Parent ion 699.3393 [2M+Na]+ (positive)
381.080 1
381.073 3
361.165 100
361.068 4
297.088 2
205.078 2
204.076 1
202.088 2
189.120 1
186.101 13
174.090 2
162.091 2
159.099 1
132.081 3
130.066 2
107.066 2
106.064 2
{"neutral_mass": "338.1743", "formula": "C19H22N4O2", "fragments": "186.101 C9H13N3Na+", "smiles": "CC(Oc1cccc(C#N)c1)C(=O)N1CCCCC1Cn1cccn1", "name": "3-[(1-oxo-1-{2-[(1H-pyrazol-1-yl)methyl]piperidin-1-yl}propan-2-yl)oxy]benzonitrile", "instrument": "Bruker timsTOF Pro 2", "collision_energy": "60 eV", "ccs": "249.5"}
